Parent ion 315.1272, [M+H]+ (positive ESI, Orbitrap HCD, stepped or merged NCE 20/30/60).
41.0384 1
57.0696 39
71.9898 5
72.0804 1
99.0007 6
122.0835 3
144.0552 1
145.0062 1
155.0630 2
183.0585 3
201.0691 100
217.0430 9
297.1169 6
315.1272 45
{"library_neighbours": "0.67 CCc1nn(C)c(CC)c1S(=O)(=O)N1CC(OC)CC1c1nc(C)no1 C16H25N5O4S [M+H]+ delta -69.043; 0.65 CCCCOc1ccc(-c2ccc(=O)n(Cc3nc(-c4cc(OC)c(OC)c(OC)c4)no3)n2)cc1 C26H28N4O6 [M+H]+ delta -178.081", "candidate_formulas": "C16H18N4OS (-0.7 ppm), C14H20FN2O3P (+1.2 ppm), C15H22O5S (+3.6 ppm); 22 CHNOPSFCl formulas within 5 ppm", "formula": "C16H18N4OS", "fragments": "297.1169 C16H17N4S+; 99.0007 C3H3N2S+; 57.0696 C4H9+", "neutral_losses": "H2O (water) to 297.1169", "groups": "amide; benzene ring; indole; thiazole", "smiles": "CC(C)CNc1nc(C(=O)Nc2cccc3[nH]ccc23)cs1"}
